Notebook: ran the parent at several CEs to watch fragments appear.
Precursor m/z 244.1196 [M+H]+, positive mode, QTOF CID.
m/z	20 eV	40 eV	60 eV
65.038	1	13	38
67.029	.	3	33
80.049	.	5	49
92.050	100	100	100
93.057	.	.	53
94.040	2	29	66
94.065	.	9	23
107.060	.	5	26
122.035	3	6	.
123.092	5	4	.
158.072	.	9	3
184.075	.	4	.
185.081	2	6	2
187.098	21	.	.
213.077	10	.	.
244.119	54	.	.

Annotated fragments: 213.077 C11H9N4O+, 187.098 C10H11N4+, 107.060 C6H7N2+, 94.065 C6H8N+, 94.040 C4H4N3+, 93.057 C6H7N+, 92.050 C6H6N+, 80.049 C5H6N+
Proposed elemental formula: C12H13N5O
Top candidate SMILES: CN(Cc1cccnc1)C(=O)c1nccnc1N
